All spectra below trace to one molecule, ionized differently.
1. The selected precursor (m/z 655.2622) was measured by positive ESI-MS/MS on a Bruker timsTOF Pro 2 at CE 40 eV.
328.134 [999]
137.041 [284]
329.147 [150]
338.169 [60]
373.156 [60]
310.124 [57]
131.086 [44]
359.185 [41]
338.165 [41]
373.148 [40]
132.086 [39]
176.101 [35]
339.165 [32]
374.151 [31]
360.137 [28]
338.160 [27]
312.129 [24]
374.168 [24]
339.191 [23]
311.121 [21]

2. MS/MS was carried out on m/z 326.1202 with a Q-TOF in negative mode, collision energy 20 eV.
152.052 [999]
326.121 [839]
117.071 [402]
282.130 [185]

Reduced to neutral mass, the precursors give 327.1275 from 655.2622 as [2M+H]+; 327.1275 from 326.1202 as [M-H]-.
1. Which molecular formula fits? C19H18FNO3
2. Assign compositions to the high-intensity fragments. from the [M-H]- precursor, 282.130 C18H17FNO-, 152.052 C8H7FNO-, 117.071 C9H9-
3. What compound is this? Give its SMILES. c1(C2CN(C(=O)c3cccc(F)c3C)CC2C(=O)O)ccccc1
